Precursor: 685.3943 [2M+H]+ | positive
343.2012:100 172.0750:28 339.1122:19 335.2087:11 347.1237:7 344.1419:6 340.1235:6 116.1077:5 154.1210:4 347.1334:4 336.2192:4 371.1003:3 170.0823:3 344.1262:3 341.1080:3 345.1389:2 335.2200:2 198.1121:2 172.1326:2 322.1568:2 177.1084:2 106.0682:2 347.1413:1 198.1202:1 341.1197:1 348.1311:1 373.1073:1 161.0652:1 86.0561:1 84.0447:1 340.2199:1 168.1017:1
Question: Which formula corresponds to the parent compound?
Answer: C20H26N2O3
Question: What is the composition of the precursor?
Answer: C40H53N4O6+
Question: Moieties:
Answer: amide; benzene ring; indole; morpholine
Question: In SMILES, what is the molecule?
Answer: c12ccc(C)c(C)c1cc(C(=O)N1CC(C)OC3(CCOCC3)C1)[nH]2
Question: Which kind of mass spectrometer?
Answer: Bruker timsTOF Pro 2
Question: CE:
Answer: stepped 20/40/60 eV
Question: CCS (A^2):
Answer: 263.4
